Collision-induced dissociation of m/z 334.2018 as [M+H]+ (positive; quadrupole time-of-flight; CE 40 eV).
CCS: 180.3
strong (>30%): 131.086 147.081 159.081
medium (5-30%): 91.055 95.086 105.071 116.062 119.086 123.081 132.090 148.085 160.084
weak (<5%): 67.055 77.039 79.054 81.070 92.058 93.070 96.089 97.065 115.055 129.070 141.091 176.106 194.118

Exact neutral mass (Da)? 333.1940. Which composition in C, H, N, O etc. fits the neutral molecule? C19H27NO4. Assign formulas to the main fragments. 159.081 C11H11O+; 147.081 C10H11O+; 131.086 C10H11+. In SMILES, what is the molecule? C(NC(=O)CCC1CCOCC1)C(Cc1cccc(C)c1)C(=O)O.
